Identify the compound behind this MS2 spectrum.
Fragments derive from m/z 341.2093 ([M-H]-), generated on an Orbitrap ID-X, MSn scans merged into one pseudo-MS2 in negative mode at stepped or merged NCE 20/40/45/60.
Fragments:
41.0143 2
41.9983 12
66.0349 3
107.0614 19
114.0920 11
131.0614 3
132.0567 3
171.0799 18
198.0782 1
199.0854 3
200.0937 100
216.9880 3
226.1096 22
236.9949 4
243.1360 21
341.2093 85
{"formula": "C18H26N6O", "smiles": "c1cc(Nc2cccc(C)n2)nnc1NCCNC(=O)C(CC)CC"}
